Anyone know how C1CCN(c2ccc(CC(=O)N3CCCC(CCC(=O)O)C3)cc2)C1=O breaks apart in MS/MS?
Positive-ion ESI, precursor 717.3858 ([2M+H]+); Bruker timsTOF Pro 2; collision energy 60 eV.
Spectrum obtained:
> 96.080:6.2
> 140.107:100.0
> 158.118:18.2
> 174.092:34.1
> 174.099:7.3
> 202.087:84.1
CCS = 258.6
